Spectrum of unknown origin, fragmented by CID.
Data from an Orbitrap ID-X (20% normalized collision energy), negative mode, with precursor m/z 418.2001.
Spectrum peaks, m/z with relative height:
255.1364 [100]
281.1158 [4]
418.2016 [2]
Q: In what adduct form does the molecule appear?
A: [M-H]-
Q: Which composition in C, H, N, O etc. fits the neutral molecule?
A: C22H25N7O2
Q: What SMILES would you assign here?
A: c1(N2CCN(C(=O)Nc3ccccc3OCC)CC2)ccc(Nc2cccnc2)nn1
